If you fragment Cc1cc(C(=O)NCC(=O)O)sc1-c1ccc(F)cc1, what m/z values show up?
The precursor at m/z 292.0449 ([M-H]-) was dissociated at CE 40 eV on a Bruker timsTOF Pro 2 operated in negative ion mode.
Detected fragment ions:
# ABUNDANT
191.033 [C11H8FS-]
# LESS ABUNDANT
190.026 [C11H7FS-]
CCS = 176.5
